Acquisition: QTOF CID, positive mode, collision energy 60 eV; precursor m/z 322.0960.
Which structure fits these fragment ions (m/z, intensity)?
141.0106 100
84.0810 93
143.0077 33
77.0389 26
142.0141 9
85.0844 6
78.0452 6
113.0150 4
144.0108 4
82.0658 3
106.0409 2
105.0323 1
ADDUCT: [M+H]+
FORMULA: C15H16ClN3O3
SMILES: c1(O)ccc(CC(=O)N2CCCCC2c2ncon2)c(Cl)c1
